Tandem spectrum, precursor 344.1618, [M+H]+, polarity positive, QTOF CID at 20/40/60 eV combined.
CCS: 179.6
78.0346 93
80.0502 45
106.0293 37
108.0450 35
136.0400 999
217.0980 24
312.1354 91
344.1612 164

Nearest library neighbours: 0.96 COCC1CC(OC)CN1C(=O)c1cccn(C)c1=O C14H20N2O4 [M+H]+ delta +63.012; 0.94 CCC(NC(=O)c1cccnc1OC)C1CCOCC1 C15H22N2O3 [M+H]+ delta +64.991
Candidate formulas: C21H20F3N (-0.8 ppm), C11H27ClN5O3P (+1.5 ppm), C18H21N3O4 (+3.8 ppm), C13H27FNO6P (-4.3 ppm); 50 CHNOPSFCl formulas within 10 ppm
Elemental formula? C18H21N3O4
Predicted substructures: ester; amide; methoxy; pyridine; piperidine
Q: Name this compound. methyl 1-[1-(2-methoxypyridine-3-carbonyl)piperidin-4-yl]-1H-pyrrole-2-carboxylate
Structure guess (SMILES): COC(=O)c1cccn1C1CCN(C(=O)c2cccnc2OC)CC1
